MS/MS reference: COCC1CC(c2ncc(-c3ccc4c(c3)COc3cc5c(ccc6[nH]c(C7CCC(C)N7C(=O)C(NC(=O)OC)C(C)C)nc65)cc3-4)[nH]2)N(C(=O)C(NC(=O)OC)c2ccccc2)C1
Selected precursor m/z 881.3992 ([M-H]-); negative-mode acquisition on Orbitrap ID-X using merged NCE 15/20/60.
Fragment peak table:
141.0667 300 C6H9N2O2-
175.0510 936 C9H7N2O2-
849.3711 999 C48H49N8O7-
881.3988 345 C49H53N8O8-
